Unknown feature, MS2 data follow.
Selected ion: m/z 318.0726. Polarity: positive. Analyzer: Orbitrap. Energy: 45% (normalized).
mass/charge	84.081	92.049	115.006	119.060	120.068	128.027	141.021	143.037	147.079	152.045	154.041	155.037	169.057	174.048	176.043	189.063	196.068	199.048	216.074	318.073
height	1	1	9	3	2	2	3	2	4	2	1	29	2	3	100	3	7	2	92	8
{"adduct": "[M+H]+", "formula": "C12H11ClF3N5", "smiles": "FC(F)(F)c1cc(N2CC(Cn3cc(Cl)cn3)C2)ncn1", "name": "4-{3-[(4-chloro-1H-pyrazol-1-yl)methyl]azetidin-1-yl}-6-(trifluoromethyl)pyrimidine"}
